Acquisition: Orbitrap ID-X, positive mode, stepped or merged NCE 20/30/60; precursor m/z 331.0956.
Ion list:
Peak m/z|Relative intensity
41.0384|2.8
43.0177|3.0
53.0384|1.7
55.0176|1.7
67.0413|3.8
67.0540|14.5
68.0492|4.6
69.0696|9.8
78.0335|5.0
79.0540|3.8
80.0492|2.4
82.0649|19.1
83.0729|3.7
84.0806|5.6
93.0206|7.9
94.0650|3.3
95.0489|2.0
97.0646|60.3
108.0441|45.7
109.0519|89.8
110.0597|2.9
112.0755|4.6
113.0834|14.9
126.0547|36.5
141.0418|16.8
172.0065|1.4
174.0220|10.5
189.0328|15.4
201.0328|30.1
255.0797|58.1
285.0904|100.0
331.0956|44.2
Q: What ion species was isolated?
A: [M+H]+
Q: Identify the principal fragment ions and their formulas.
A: 285.0904 C12H17N2O4S+, 255.0797 C11H15N2O3S+, 109.0519 C6H7NO+, 108.0441 C6H6NO+, 97.0646 C6H9O+
Q: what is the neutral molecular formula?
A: C13H18N2O6S
Q: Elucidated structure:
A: COc1cncc(S(=O)(=O)NCC2(C(=O)O)CCOCC2)c1
